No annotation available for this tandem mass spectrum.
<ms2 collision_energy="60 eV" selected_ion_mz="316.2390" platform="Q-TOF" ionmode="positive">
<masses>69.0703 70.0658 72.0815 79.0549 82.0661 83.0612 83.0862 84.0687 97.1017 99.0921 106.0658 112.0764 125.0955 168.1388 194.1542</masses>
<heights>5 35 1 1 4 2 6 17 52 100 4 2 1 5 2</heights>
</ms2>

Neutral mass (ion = [M+H]+): 316.2390 - 1.0073 = 315.2317 Da.
Formula: C19H29N3O, +2.1 ppm, RDBE 7 (one of 8 candidates at 10 ppm).
Interpreting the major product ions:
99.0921 C5H11N2+, loss of C14H19NO
97.1017 C7H13+, loss of C12H17N3O
84.0687 C4H8N2+, loss of C15H22NO
83.0862 C6H11+, loss of C13H19N3O
70.0658 C4H8N+, loss of C15H22N2O
Putative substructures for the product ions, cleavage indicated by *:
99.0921 *CN1CCN(*)CC1
97.1017 *CC1CCCCC1
84.0687 *N1CCN(*)CC1
83.0862 *C1CCCCC1
This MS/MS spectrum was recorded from c1cc(CCN2CCN(C(=O)CC3CCCCC3)CC2)ccn1, which has the formula C19H29N3O.
